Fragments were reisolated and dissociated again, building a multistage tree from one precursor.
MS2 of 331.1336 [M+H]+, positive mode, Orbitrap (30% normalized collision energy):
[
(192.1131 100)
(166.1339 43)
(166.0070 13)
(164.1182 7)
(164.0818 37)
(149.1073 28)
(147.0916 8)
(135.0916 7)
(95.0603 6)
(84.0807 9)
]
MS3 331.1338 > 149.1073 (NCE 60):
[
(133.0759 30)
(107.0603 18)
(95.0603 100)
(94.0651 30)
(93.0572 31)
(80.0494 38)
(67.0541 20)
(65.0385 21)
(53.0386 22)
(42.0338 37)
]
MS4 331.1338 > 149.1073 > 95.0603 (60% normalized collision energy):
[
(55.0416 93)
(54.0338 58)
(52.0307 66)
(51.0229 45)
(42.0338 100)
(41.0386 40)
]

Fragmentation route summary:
C15H19N6OS+ -(C6H6N4OS)-> C9H13N2+ -(C4H6)-> C5H7N2+
1. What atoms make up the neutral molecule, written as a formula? C15H18N6OS
2. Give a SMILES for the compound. Cc1nsc(NC(=O)N2CCC(c3cnn(C)c3)CC2)c1C#N
